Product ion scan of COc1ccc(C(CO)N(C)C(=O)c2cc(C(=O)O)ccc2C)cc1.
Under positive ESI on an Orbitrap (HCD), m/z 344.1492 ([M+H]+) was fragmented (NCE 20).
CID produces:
tall (above 30% of base peak): 151.075
medium (5-30%): 194.081, 119.049
short (below 5%): 163.039, 121.065, 91.054
